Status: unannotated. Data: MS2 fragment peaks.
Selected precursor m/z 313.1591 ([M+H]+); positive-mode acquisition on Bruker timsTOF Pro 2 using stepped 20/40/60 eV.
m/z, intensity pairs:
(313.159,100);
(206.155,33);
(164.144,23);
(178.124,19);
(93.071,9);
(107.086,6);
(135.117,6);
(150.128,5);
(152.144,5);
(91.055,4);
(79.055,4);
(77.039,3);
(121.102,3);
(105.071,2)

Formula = C15H24N2O3S
Smiles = N1(C(=O)C2CN(S(C)(=O)=O)C2)CC2C3CCC(C3)C2(C)C1
